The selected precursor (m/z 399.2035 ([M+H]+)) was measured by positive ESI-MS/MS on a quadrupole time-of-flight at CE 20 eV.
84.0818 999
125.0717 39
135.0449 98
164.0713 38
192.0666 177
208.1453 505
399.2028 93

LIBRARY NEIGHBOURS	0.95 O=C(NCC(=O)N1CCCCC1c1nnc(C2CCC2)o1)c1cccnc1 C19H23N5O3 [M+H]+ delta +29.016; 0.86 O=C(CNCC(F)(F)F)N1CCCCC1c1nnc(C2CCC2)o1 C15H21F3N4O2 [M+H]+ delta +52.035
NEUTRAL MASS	398.1954
FORMULA	C21H26N4O4
PRECURSOR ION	C21H27N4O4+
SMILES	COc1cccc(C(=O)NCC(=O)N2CCCCC2c2nnc(C3CCC3)o2)c1
